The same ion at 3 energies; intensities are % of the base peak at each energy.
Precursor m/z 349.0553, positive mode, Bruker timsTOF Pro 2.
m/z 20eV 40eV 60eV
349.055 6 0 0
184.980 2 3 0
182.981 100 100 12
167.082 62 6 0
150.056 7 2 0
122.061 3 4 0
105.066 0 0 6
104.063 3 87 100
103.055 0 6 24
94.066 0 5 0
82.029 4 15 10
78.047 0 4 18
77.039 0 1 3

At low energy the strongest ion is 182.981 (C8H8Br+), but at high energy 104.063 (C8H8+) outgrows it.
Which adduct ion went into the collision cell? [M+H]+. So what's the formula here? C16H17BrN2O2. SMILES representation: Cc1cc(C2(C(=O)NC(C)c3ccc(Br)cc3)CC2)on1.
